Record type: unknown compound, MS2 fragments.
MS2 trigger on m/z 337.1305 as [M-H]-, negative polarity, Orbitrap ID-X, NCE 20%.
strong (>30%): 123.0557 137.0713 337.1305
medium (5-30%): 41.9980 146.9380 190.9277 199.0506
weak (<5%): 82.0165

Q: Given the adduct [M-H]-, what is the neutral mass? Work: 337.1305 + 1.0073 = 338.1378 Da.
The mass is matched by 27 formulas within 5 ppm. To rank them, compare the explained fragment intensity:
C18H18N4O3 -0.3 ppm, 81%
C10H22N6O5S +1.6 ppm, 81%
C13H19ClN8O +2.2 ppm, 81%
Result: C18H18N4O3 (-0.3 ppm, RDBE 12). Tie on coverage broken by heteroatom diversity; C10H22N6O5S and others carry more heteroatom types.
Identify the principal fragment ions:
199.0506 C11H7N2O2-, loss of C7H10N2O
137.0713 C7H9N2O-, loss of C11H8N2O2
123.0557 C6H7N2O-, loss of C12H10N2O2
41.9980 CNO-, loss of C17H17N3O2; cyanate
Substructures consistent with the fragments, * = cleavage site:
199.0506 *C(=O)NCc1cncc(-c2ccco2)c1
137.0713 *Cn1cnc(C)c(C)c1=O
123.0557 *n1cnc(C)c(C)c1=O
Hence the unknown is Cc1ncn(CC(=O)NCc2cncc(-c3ccco3)c2)c(=O)c1C, corresponding to C18H18N4O3.
